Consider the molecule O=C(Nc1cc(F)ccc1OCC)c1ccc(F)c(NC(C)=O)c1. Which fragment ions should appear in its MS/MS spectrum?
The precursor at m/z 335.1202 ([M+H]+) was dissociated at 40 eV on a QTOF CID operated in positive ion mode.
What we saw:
strong (>30%): 110.040 [C6H5FN+] 138.035 [C7H5FNO+] 180.046 [C9H7FNO2+]
medium (5-30%): 152.051 [C8H7FNO+] 160.041
weak (<5%): 83.029 [C5H4F+] 90.034 [C6H4N+] 111.024 [C6H4FO+] 124.056 132.045 [C8H6NO+] 139.019 [C7H4FO2+]
